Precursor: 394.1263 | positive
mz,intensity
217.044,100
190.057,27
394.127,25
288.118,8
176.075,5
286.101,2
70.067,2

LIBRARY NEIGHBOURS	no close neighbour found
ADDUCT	[M+H]+
NEUTRAL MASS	393.1181
FORMULA	C18H23N3O3S2
SMILES	C1CCC(C(=O)Nc2ccc3nc(C4CC4)sc3c2)N1S(=O)(=O)CCC
INSTRUMENT	Bruker timsTOF Pro 2
COLLISION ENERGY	40 eV
CCS	200.1
